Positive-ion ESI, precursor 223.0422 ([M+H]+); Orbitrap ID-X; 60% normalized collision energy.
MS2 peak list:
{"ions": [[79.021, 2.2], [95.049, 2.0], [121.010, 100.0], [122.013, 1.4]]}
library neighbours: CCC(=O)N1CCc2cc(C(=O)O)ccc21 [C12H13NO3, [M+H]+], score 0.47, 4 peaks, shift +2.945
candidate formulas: C9H12F2S2 (+0.3 ppm), C11H10O3S (-0.6 ppm), C5H9F3O6 (-0.9 ppm), C5H11N4O2PS (+4.0 ppm); 9 CHNOPSFCl formulas within 5 ppm
formula: C11H10O3S
fragments: 121.010 C7H5S+
smiles: O=C(O)C1=C(c2ccccc2)SCCO1
